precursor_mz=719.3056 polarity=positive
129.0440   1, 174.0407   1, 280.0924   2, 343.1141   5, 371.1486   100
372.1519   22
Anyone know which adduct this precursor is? [2M+Na]+. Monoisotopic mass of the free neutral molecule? 348.1586. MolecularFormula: C20H20N4O2. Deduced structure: O=C(NC(Cc1ccccc1)c1ccccn1)c1cnn2c1OCCC2. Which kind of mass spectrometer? Bruker timsTOF Pro 2. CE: 60 eV. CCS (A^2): 268.6.
